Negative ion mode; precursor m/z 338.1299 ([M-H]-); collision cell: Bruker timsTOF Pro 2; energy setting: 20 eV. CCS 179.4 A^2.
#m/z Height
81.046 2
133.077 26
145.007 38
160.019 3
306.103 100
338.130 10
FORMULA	C14H21N5O3S
SMILES	COC1CC(c2nc(C)c(C)[nH]2)N(S(=O)(=O)c2ccnn2C)C1
